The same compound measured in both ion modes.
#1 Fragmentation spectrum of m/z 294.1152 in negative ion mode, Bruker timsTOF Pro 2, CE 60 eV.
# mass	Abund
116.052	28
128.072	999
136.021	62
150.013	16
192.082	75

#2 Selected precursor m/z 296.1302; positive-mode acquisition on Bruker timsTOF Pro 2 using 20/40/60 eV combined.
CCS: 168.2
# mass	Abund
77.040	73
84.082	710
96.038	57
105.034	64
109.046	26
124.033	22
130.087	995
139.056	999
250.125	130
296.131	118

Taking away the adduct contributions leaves 295.1225 from 294.1152 as [M-H]-; 295.1229 from 296.1302 as [M+H]+.
Q: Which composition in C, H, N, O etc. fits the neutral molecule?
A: C15H18FNO4
Q: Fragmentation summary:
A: from the [M+H]+ precursor, 250.125 C14H17FNO2+; 139.056 C8H8FO+; 130.087 C6H12NO2+; 96.038 C6H5F+; 84.082 C5H10N+
Q: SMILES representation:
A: COc1ccc(CC(=O)N2CCCCC2C(=O)O)cc1F
